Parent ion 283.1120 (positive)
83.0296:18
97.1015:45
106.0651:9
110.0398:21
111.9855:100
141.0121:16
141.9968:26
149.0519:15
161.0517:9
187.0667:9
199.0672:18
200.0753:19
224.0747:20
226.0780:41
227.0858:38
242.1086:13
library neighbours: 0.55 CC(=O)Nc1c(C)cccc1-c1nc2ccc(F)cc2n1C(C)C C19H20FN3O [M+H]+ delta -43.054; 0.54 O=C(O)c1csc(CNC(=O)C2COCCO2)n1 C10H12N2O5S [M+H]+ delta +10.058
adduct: [M+H]+
candidate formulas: C13H18N2O3S (+3.2 ppm), C13H18F4S (-6.4 ppm), C7H19N6O2PS (+6.9 ppm); 31 CHNOPSFCl formulas within 10 ppm
formula: C13H18N2O3S
fragments: 226.0780 C10H14N2O2S+; 111.9855 C4H2NOS+; 97.1015 C7H13+
smiles: CC1CCCC(C(=O)NCc2nc(C(=O)O)cs2)C1
instrument: Bruker timsTOF Pro 2
collision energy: 60 eV
ccs: 167.3
